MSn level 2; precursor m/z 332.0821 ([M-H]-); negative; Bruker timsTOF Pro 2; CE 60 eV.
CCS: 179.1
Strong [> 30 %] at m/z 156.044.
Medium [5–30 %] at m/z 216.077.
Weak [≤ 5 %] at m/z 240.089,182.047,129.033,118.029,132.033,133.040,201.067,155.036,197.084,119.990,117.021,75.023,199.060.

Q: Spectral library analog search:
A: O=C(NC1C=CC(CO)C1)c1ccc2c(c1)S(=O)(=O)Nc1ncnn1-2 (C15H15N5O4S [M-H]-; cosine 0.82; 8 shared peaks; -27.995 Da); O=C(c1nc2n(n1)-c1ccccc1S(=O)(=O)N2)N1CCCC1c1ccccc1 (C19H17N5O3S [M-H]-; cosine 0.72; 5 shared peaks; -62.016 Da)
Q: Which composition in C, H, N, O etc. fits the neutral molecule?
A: C14H15N5O3S
Q: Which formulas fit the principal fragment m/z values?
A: 240.089 C12H10N5O-; 182.047 C9H4N5-; 118.029 C7H4NO-
Q: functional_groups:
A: amide; sulfonamide; benzene ring
Q: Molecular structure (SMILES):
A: CC1(NC(=O)c2ccc3c(c2)S(=O)(=O)Nc2ncnn2-3)CCC1
